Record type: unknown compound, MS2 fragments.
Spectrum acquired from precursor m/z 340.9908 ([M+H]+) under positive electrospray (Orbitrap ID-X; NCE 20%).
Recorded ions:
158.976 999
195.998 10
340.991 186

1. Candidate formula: C14H10Cl2N2O2S
2. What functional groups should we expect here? carboxylic acid; benzene ring; thiophene; pyrazole; aryl chloride
3. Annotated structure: Cc1nn(Cc2ccc(Cl)cc2Cl)c2sc(C(=O)O)cc12
